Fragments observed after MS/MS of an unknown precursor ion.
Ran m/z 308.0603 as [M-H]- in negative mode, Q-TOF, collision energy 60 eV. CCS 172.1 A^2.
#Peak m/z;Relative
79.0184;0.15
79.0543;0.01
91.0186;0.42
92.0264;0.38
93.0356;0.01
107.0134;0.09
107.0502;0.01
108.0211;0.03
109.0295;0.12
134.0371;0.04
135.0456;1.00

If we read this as [M-H]-, the neutral should be 308.0603 + 1.0073 = 309.0676 Da.
Taking C14H15NO5S from the 59 candidates at 10 ppm (+1.6 ppm error, RDBE 8).
How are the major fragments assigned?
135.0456 C8H7O2-, loss of C6H7NO3S
134.0371 C8H6O2-, loss of C6H8NO3S
109.0295 C6H5O2-, loss of C8H9NO3S
108.0211 C6H4O2-, loss of C8H10NO3S
107.0134 C6H3O2-, loss of C8H11NO3S
92.0264 C6H4O-, loss of C8H10NO4S
91.0186 C6H3O-, loss of C8H11NO4S
79.0184 C5H3O-, loss of C9H11NO4S
The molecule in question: 3-(2,3-dihydro-1,4-benzodioxine-5-amido)thiolane-3-carboxylic acid (C14H15NO5S), SMILES O=C(NC1(C(=O)O)CCSC1)c1cccc2c1OCCO2.
